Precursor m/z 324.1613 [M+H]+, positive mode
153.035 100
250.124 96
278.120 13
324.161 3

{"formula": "C17H22FNO4", "fragments": "278.120 C15H17FNO3+, 250.124 C14H17FNO2+, 153.035 C8H6FO2+", "neutral_losses": "C2H6O (ethanol) to 278.120", "rdbe": "7", "smiles": "CCOC(=O)C1(NC(=O)c2ccc(OC)c(F)c2)CCCCC1", "name": "ethyl 1-(3-fluoro-4-methoxybenzamido)cyclohexane-1-carboxylate", "instrument": "Bruker timsTOF Pro 2", "collision_energy": "20 eV", "ccs": "193.4"}
